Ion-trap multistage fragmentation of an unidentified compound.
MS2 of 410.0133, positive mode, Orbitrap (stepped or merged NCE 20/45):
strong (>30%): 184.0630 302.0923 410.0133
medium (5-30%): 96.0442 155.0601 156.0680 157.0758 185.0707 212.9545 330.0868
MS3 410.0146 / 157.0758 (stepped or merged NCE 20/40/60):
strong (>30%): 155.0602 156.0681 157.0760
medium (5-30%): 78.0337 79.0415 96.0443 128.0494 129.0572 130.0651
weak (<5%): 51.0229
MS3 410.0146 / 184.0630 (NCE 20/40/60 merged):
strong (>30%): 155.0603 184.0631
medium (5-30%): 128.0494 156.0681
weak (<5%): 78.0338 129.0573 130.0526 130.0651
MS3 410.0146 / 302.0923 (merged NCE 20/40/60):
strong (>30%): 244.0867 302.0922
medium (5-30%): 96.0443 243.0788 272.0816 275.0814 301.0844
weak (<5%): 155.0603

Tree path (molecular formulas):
C19H13BrN3O3+, minus C9H4BrNO3 gives C10H9N2+
C19H13BrN3O3+, minus C8H5BrNO2 gives C11H8N2O+
C19H13BrN3O3+, minus CHBrO gives C18H12N3O2+
{"adduct": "[M+H]+", "formula": "C19H12BrN3O3", "smiles": "Brc1cc2c(cc1C=Nc1c(-c3ccco3)nc3ccccn13)OCO2"}
